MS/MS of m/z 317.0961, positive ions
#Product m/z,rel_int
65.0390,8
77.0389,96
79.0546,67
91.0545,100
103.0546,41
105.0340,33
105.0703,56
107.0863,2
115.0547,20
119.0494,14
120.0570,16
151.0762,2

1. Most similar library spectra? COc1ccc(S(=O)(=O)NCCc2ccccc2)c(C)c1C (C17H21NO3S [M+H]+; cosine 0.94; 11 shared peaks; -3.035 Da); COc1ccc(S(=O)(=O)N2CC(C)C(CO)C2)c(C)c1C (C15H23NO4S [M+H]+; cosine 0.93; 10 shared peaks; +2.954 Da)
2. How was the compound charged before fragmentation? [M+H]+
3. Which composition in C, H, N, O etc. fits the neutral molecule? C16H16N2O3S
4. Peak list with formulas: 115.0547 C9H7+; 105.0703 C8H9+; 103.0546 C8H7+; 91.0545 C7H7+; 77.0389 C6H5+
5. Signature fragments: 77.0389 = phenyl
6. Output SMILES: COc1ccc(S(=O)(=O)n2cnc3ccccc32)c(C)c1C
7. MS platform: Bruker timsTOF Pro 2
8. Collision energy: 60 eV
9. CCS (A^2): 169.1
